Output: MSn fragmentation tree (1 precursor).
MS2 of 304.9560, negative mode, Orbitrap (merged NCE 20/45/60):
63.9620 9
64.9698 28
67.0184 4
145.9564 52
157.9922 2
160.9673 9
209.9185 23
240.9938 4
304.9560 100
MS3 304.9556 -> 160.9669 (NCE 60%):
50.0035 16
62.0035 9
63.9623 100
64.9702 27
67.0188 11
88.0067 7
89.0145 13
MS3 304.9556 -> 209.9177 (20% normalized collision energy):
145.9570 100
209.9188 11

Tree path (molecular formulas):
C10H7Cl2N2O3S- -(C5H5NO)-> C5H2Cl2NO2S-
{"adduct": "[M-H]-", "formula": "C10H8Cl2N2O3S", "smiles": "O=S(=O)(NCc1ccco1)c1cnc(Cl)c(Cl)c1"}
